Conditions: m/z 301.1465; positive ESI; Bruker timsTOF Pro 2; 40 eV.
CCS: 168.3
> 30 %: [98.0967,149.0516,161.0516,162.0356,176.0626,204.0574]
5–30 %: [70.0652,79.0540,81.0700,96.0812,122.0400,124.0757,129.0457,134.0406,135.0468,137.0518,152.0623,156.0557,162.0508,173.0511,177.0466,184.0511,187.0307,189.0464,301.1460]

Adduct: [M+H]+
Which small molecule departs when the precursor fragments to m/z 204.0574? C6H11N
Formula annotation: C16H17FN4O
Unsaturation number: 10
Which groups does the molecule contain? amide, aniline nitrogen, benzene ring, piperidine, pyrazole, aryl fluoride
Structure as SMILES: Nc1c(C(=O)N2CCCC3CC32)cnn1-c1ccccc1F
